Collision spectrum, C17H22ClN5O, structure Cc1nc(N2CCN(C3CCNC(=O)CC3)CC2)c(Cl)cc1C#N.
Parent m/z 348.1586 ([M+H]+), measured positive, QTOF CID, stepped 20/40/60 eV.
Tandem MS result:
# Intense
348.1588 [C17H23ClN5O+]; 112.0761 [C6H10NO+]
# Moderate
319.1328 [C16H20ClN4O+]; 237.0908 [C11H14ClN4+]; 194.0488 [C9H9ClN3+]
# Faint
220.0645 [C11H11ClN3+]; 167.0378 [C8H8ClN2+]; 155.1187 [C8H15N2O+]; 94.0653 [C6H8N+]
Collision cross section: 185.4
